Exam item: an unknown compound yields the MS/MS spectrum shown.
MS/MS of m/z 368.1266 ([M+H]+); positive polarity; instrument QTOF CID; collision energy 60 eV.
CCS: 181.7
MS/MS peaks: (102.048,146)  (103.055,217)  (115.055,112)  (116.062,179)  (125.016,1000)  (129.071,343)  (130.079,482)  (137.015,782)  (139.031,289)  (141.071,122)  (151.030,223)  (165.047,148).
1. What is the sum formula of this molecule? C18H22ClNO5
2. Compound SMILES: O=C(O)CC1CN(C(=O)C2(c3ccc(Cl)cc3)CCOCC2)CCO1
